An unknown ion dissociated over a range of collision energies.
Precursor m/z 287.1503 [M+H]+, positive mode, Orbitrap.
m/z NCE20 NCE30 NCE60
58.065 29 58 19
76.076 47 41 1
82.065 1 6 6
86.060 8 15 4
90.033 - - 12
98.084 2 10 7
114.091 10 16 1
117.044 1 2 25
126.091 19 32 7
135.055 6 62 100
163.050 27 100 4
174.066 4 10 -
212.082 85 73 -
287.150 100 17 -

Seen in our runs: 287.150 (C15H19N4O2+) tops the low-energy scan, 135.055 (C7H7N2O+) tops the high-energy scan.
1. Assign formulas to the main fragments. 212.082 C12H10N3O+, 135.055 C7H7N2O+, 126.091 C7H12NO+, 117.044 C7H5N2+, 114.091 C6H12NO+, 98.084 C5H10N2+, 90.033 C6H4N+, 86.060 C4H8NO+
2. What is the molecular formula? C15H18N4O2
3. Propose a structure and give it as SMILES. Cc1nc(C(=O)N2CC3OCCN(C)C3C2)ccc1C#N
